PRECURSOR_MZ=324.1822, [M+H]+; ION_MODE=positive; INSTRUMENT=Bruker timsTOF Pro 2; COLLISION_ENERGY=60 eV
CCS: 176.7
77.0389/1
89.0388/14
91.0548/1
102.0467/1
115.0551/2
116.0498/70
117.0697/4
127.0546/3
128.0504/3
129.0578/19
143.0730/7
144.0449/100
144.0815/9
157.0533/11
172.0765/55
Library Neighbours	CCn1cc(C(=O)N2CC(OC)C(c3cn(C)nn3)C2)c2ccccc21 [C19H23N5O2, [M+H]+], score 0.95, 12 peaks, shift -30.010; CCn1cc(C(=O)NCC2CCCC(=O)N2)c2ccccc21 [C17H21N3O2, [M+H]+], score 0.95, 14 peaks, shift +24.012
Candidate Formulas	C18H21N5O (+1.0 ppm), C18H29NS2 (+2.4 ppm), C17H26ClN3O (-4.7 ppm), C11H26N5O4P (+8.3 ppm), C18H26FNOS (+9.3 ppm); 23 CHNOPSFCl formulas within 10 ppm
Formula	C18H21N5O
Precursor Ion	C18H22N5O+
Groups	amide; benzene ring; indole; pyrrolidine
Smiles	CCn1cc(C(=O)N2CCCC2Cn2ccnn2)c2ccccc21
